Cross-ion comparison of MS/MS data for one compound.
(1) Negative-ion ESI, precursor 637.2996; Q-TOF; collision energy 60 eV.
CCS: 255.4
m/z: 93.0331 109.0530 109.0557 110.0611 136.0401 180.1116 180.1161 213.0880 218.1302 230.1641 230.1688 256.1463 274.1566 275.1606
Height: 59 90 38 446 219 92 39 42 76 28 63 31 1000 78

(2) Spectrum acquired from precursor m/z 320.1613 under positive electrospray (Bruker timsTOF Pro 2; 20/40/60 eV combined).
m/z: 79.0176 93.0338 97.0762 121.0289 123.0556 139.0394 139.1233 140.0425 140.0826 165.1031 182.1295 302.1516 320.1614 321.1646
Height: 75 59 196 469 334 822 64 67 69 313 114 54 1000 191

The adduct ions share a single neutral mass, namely 319.1534 from 637.2996 as [2M-H]-; 319.1540 from 320.1613 as [M+H]+.
Question: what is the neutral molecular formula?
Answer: C16H21N3O4
Question: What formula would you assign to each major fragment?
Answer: from the [M+H]+ precursor, 165.1031 C9H13N2O+, 139.0394 C7H7O3+, 123.0556 C6H7N2O+, 121.0289 C7H5O2+, 97.0762 C5H9N2+
Question: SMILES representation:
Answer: CCCn1nc(C)c(C(=O)NCc2cc(C(=O)O)c(C)o2)c1C
